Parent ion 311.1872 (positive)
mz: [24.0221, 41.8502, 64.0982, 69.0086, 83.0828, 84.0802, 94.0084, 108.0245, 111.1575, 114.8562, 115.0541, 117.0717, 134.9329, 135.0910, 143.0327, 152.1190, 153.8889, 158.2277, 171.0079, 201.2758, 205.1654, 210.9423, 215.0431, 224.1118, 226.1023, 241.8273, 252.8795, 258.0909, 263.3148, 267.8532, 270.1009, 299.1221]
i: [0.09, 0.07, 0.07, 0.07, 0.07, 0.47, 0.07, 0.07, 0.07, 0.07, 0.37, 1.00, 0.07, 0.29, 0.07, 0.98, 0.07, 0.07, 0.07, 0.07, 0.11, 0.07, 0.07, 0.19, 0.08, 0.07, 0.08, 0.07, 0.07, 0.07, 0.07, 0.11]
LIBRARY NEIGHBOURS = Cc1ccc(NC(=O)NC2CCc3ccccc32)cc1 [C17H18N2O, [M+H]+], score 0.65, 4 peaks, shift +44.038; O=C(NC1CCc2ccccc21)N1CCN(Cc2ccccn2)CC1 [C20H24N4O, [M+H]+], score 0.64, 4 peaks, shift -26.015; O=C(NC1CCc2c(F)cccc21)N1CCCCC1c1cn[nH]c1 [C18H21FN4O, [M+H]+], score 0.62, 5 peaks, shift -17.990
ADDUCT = [M+H]+
FORMULA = C18H22N4O
FRAGMENTS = 152.1190 C8H14N3+; 135.0910 C8H11N2+; 117.0717 C9H9+; 115.0541 C9H7+; 84.0802 C5H10N+
DIAGNOSTIC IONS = 84.0802 = tetrahydropyridinium (piperidine type)
RDBE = 10
SMILES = C1CCCN(C(=O)NC2CCc3ccccc32)C1c1ncc[nH]1
INSTRUMENT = Bruker timsTOF Pro 2
COLLISION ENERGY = stepped 20/40/60 eV
CCS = 256.3
